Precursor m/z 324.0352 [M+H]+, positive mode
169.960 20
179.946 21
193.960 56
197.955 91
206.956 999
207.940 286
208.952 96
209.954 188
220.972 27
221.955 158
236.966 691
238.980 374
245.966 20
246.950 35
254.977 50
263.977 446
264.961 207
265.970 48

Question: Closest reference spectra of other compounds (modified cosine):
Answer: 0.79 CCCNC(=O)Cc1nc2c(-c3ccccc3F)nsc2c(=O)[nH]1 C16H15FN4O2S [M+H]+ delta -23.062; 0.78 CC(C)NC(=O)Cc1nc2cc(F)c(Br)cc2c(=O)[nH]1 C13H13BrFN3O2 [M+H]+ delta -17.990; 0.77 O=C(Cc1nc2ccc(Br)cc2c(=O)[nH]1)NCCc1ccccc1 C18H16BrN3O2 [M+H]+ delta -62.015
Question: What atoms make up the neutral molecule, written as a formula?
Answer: C13H14BrN3O2
Question: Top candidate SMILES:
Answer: CC(C)NC(=O)Cc1nc2cc(Br)ccc2c(=O)[nH]1
Question: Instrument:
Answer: Bruker timsTOF Pro 2
Question: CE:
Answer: 40 eV
Question: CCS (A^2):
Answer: 167.7
